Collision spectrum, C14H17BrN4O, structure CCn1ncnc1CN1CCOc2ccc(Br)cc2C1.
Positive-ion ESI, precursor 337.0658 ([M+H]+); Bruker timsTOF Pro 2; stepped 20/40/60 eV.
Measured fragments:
132.058 10
134.074 4
184.960 7 C7H6BrO+
240.002 100 C10H11BrNO+
337.067 20 C14H18BrN4O+
CCS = 168.2
